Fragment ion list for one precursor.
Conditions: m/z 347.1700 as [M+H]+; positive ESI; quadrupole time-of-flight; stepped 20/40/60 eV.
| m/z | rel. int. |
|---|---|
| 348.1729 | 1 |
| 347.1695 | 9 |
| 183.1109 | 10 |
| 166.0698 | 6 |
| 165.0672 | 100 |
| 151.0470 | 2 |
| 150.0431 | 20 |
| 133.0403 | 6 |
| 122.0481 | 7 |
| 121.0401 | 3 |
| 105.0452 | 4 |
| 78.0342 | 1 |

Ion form [M+H]+; neutral M computed as 347.1700 - 1.0073 = 346.1627.
Elemental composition C15H21F3N4O2 (+3.1 ppm, RDBE 6), picked from 55 formulas within 10 ppm.
MS2 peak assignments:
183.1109 C7H14F3N2+, loss of C8H8N2O2
165.0672 C8H9N2O2+, loss of C7H13F3N2
150.0431 C7H6N2O2+, loss of C8H16F3N2
105.0452 C6H5N2+, loss of C9H17F3N2O2
The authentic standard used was N-(6-methoxy-2-methylpyridin-3-yl)-4-(1,1,1-trifluoropropan-2-yl)piperazine-1-carboxamide, C15H21F3N4O2, SMILES COc1ccc(NC(=O)N2CCN(C(C)C(F)(F)F)CC2)c(C)n1.
